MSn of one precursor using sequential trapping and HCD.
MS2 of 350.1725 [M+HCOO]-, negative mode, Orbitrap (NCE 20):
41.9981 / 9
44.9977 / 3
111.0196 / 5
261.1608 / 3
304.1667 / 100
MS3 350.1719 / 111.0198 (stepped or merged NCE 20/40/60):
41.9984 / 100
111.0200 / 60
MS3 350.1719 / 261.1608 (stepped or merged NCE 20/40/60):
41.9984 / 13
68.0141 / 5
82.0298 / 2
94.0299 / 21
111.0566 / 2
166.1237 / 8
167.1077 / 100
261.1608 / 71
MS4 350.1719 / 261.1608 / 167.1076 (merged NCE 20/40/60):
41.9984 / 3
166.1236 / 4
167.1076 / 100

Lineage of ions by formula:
C17H24N3O5-, minus C13H21NO3 gives C4H3N2O2-
formula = C16H23N3O3
smiles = O=C(NCCn1ccc(=O)[nH]c1=O)C1CC1C1CCCCC1
